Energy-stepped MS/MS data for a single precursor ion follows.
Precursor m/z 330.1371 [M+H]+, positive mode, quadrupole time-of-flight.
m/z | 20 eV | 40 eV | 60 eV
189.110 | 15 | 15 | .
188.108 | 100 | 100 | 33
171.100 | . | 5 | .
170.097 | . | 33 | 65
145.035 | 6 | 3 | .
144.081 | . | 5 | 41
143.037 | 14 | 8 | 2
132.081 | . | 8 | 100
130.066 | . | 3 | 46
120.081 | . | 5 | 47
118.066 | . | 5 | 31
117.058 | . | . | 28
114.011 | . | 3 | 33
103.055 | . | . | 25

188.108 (C12H14NO+) rules the low-energy spectrum, and 132.081 (C9H10N+) rules the high-energy one.
Question: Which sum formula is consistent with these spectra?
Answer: C18H20ClN3O
Question: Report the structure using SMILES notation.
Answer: CC(NCc1ccncc1Cl)c1cccc(N2CCCC2=O)c1
Question: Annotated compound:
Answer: 1-[3-(1-{[(3-chloropyridin-4-yl)methyl]amino}ethyl)phenyl]pyrrolidin-2-one
